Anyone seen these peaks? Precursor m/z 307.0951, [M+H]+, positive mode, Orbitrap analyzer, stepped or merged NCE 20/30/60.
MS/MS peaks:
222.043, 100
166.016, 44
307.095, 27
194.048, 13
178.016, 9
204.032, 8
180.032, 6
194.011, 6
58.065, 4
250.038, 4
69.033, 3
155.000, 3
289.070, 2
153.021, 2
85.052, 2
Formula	C14H15ClN4O2
Smiles	N#Cc1cnc(N2CCOC(C(=O)NC3CC3)C2)c(Cl)c1
